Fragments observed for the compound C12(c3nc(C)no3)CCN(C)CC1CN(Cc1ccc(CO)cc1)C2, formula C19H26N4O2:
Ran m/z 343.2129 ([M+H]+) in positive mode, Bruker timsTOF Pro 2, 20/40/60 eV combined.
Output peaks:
- DOMINANT, above 30% of base peak: 93.0705	121.0654	343.2140
- INTERMEDIATE, 5-30%: 77.0393	91.0549
- MINOR, below 5%: 192.1138	221.1401	223.1560
